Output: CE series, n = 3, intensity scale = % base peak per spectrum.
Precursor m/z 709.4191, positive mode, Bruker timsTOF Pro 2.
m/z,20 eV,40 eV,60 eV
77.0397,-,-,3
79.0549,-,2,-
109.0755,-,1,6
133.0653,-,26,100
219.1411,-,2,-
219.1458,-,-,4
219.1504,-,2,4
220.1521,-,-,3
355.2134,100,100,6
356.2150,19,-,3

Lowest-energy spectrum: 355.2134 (C20H27N4O2+) on top. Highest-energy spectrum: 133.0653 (C9H9O+) on top.
In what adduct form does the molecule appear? [2M+H]+
Elemental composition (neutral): C20H26N4O2
Compound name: 2-(3,5-dimethyl-1H-pyrazol-4-yl)-1-[4-(4-ethylbenzoyl)piperazin-1-yl]ethan-1-one
Q: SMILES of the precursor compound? CCc1ccc(C(=O)N2CCN(C(=O)Cc3c(C)n[nH]c3C)CC2)cc1
